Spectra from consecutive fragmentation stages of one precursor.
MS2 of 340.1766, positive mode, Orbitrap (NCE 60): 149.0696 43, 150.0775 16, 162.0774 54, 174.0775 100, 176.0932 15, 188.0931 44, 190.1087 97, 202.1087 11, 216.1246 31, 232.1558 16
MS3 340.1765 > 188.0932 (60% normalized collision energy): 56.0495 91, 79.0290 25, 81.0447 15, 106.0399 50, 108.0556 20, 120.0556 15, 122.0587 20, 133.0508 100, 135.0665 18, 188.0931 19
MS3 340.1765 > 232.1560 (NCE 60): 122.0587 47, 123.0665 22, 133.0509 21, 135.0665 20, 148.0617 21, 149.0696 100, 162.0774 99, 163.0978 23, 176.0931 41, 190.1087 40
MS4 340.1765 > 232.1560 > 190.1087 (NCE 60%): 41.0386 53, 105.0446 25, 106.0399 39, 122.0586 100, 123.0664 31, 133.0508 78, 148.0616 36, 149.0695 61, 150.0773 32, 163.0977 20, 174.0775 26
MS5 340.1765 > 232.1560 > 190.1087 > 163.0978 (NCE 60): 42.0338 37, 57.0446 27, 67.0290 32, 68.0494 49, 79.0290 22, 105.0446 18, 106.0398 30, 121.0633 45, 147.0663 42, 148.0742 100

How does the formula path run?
C18H22N5O2+ -(C9H12O2)-> C9H10N5+
C18H22N5O2+ -(C6H4O2)-> C12H18N5+ -(C3H6)-> C9H12N5+ -(CHN)-> C8H11N4+
1. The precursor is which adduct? [M+H]+
2. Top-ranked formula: C18H21N5O2
3. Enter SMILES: O1CC(CN(CCC)c2ncnc3c2ncn3C)Oc2ccccc21
